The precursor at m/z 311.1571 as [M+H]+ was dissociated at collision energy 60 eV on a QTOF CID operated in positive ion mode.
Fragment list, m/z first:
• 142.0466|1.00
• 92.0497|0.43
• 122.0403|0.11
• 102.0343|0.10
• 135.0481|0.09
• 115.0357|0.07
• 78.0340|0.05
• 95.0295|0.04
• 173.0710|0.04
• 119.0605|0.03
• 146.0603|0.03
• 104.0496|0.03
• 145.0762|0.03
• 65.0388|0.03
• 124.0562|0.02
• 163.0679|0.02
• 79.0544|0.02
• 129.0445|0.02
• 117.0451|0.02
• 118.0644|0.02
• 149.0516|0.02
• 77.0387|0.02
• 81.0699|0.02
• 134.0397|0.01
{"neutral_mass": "310.1493", "fragments": "173.0710 C10H9N2O+, 142.0466 C7H6F2N+, 135.0481 C8H6FN+, 122.0403 C7H5FN+, 104.0496 C7H6N+, 102.0343 C7H4N+, 92.0497 C6H6N+, 78.0340 C5H4N+", "formula": "C16H20F2N2O2", "groups": "amide, pyridine, morpholine", "smiles": "Cc1cccnc1C(F)(F)C(=O)N1CCOC2CCCCC21"}
